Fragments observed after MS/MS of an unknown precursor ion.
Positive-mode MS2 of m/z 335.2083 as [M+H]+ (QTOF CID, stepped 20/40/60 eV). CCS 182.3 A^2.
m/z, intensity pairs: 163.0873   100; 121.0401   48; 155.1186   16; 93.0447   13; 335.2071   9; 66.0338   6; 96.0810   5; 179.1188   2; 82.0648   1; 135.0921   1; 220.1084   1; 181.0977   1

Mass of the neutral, [M+H]+ basis: 335.2083 - 1.0073 = 334.2010 Da
Accurate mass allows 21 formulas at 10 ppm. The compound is C17H26N4O3 (+1.6 ppm, 7 rings plus double bonds).
My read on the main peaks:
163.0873 C9H11N2O+, loss of C8H16N2O2
155.1186 C8H15N2O+, loss of C9H12N2O2
121.0401 C6H5N2O+, loss of C11H22N2O2
93.0447 C5H5N2+, loss of C12H22N2O3
66.0338 C4H4N+, loss of C13H23N3O3
Fragment-to-structure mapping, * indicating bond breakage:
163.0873 *C(=O)c1ccc(NC(C)C)nc1
155.1186 *N1CCCC(*)(CC(=O)NC)C1
121.0401 *Nc1ccc(C(*)=O)cn1
93.0447 *Nc1ccc(*)cn1
Spectrum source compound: CNC(=O)CC1(O)CCCN(C(=O)c2ccc(NC(C)C)nc2)C1, C17H26N4O3.
